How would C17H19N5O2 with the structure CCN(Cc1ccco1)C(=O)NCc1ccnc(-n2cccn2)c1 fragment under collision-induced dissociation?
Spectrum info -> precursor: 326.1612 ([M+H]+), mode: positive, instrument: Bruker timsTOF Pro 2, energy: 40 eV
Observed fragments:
<peaks>
81.0337	0.749 C5H5O+
117.0575	0.072 C8H7N+
126.0924	0.021 C7H12NO+
130.0654	0.024
131.0608	0.022 C8H7N2+
131.0734	0.052
133.0407	0.073 C7H5N2O+
158.0724	0.047 C9H8N3+
159.0794	0.088
173.0813	0.080 C9H9N4+
174.0672	0.020 C9H8N3O+
174.0890	0.039
201.0777	1.000 C10H9N4O+
</peaks>
Collision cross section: 177.3
